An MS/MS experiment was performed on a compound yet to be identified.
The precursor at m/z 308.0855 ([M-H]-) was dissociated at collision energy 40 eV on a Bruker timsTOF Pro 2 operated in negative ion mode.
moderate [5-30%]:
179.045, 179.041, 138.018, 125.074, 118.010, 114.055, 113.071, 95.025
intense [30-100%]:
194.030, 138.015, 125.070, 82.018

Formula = C14H13F2N3O3
Smiles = O=C(O)C1CCCN1Cc1nc(-c2ccc(F)c(F)c2)no1
